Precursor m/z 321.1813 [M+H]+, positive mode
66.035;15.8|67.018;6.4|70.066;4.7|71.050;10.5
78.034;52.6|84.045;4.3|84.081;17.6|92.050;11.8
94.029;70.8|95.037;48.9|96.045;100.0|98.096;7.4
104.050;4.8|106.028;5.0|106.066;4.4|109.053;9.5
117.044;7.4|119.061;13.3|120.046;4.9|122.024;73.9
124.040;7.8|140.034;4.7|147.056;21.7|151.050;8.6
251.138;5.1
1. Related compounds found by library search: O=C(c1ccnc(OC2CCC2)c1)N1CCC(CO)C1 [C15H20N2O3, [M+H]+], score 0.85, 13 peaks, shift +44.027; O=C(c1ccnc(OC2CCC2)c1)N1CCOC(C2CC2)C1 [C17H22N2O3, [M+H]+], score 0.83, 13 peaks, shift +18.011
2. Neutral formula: C17H24N2O4
3. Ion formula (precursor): C17H25N2O4+
4. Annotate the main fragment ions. 122.024 C6H4NO2+, 96.045 C5H6NO+, 95.037 C5H5NO+, 94.029 C5H4NO+, 78.034 C5H4N+
5. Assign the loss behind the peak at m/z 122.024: C11H21NO2
6. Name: 2,2-dimethyl-4-[2-(oxolan-3-yloxy)pyridine-4-carbonyl]-1,4-oxazepane
7. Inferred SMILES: CC1(C)CN(C(=O)c2ccnc(OC3CCOC3)c2)CCCO1
8. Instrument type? Bruker timsTOF Pro 2
9. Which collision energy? 60 eV
10. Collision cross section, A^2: 180.9
